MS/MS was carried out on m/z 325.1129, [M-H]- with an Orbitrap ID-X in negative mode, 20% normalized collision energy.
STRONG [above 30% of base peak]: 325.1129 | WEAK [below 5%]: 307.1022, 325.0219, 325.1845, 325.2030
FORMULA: C17H18N4OS
